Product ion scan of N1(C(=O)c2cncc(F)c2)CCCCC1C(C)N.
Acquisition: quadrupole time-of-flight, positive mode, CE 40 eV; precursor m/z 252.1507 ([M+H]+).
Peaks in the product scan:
# Big peaks (>30%)
95.086 [C7H11+]; 96.025 [C5H3FN+]; 112.113 [C7H14N+]; 124.020 [C6H3FNO+]
# Mid-size peaks (5-30%)
76.019; 84.081 [C5H10N+]; 93.070; 235.125 [C13H16FN2O+]
# Small peaks (<5%)
67.055 [C5H7+]; 82.065 [C5H8N+]; 91.055 [C7H7+]; 97.089 [C6H11N+]; 110.097 [C7H12N+]; 141.047 [C6H6FN2O+]
Collision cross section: 160.0
